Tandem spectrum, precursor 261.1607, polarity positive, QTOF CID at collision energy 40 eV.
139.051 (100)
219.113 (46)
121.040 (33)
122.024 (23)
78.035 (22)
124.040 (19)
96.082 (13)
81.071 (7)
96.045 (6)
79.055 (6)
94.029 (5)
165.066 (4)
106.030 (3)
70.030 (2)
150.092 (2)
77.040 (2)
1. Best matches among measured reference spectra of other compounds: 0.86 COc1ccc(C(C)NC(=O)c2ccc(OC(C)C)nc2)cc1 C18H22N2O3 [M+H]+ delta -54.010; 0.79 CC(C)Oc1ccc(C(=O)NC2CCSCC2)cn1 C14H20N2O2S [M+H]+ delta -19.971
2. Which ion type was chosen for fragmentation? [M+H]+
3. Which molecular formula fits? C15H20N2O2
4. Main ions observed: 219.113 C12H15N2O2+; 139.051 C6H7N2O2+; 121.040 C6H5N2O+
5. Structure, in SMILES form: c1nc(OC(C)C)ccc1C(=O)NC1CC=CCC1
